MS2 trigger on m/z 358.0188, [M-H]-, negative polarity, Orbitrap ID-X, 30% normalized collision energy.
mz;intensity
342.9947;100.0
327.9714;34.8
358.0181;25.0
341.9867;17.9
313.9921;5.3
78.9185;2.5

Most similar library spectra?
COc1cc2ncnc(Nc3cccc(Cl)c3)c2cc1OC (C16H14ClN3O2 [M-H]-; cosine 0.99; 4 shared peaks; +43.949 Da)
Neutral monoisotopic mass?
359.0269
Elemental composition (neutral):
C16H14BrN3O2
List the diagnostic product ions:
78.9185 = bromide
Class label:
Benzodiazines
Compound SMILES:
c1c(OC)c(OC)cc2ncnc(Nc3cccc(Br)c3)c12
